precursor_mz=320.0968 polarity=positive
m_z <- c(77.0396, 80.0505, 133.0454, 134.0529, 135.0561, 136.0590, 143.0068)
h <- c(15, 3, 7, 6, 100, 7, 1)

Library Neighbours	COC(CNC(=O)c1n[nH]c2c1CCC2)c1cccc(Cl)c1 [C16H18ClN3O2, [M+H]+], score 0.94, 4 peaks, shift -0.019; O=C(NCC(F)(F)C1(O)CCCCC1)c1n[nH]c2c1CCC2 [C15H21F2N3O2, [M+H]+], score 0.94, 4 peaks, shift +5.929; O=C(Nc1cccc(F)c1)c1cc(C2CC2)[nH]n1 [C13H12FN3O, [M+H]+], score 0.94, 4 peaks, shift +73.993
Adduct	[M+H]+
Formula	C16H15ClFN3O
Groups	amide; benzene ring; pyrazole; aryl fluoride; aryl chloride
Smiles	O=C(NC1CC1c1ccc(Cl)c(F)c1)c1n[nH]c2c1CCC2
Instrument	Bruker timsTOF Pro 2
Collision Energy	60 eV
Ccs	180.4
